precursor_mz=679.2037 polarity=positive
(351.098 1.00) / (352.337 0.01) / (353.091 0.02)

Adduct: [2M+Na]+
Formula: C12H19F3N2O3S
Instrument: Bruker timsTOF Pro 2
Collision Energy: 20 eV
Ccs: 230.6
